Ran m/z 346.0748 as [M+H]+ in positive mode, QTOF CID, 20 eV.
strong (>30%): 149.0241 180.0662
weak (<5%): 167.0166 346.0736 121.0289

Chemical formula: C17H15NO5S
2D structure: CN(C(=O)c1ccc(C(=O)O)cc1)C1CS(=O)(=O)c2ccccc21
